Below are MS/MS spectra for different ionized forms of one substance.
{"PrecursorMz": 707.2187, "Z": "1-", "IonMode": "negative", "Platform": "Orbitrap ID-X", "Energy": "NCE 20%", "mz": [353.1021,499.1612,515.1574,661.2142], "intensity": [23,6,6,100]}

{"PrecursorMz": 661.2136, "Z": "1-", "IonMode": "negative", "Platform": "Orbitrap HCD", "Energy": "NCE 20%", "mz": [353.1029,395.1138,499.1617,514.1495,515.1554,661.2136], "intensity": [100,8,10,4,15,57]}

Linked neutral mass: 662.2205 from 707.2187 as [M+HCOO]-; 662.2209 from 661.2136 as [M-H]-
Top-ranked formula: C32H38O15. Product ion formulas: from the [M+HCOO]- precursor, 661.2142 C32H37O15-; 515.1574 C26H27O11-; 499.1612 C26H27O10-; 353.1021 C20H17O6-. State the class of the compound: Phenylpropanoids and polyketides > Flavonoids. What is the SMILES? c1cc(-c2oc3c(CC=C(C)C)c(OC4OC(CO)C(O)C(O)C4O)cc(O)c3c(=O)c2OC2OC(C)C(O)C(O)C2O)ccc1O. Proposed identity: Epimedoside A. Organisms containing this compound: Epimedium diphyllum, Vancouveria hexandra, Epimedium sagittatum, Epimedium brevicornu, among others.
